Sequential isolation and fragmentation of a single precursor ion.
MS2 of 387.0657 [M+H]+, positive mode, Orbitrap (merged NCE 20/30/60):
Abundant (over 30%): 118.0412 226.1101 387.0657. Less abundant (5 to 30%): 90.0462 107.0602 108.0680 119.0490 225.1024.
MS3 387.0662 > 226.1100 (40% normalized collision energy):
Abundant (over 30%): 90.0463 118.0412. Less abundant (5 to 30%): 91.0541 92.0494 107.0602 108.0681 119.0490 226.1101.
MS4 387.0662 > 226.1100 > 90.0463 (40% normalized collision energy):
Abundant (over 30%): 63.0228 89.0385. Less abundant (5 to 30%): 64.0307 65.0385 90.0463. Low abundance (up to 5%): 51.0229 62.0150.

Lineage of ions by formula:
C20H17Cl2N2O2+ -(C6H3Cl2O)-> C14H14N2O+ -(C7H8N2O)-> C7H6+
Question: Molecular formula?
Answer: C20H16Cl2N2O2
Question: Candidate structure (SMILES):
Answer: O=C(NCc1ccccn1)c1ccc(COc2cc(Cl)ccc2Cl)cc1
Question: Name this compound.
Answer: 4-[(2,5-dichlorophenoxy)methyl]-N-(pyridin-2-ylmethyl)benzamide
